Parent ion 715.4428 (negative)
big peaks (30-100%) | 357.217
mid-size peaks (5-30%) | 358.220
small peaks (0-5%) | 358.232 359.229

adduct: [2M-H]-
formula: C21H30N2O3
precursor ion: C42H59N4O6-
fragments: 357.217 C21H29N2O3-
instrument: Bruker timsTOF Pro 2
collision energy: 20 eV
ccs: 270.9
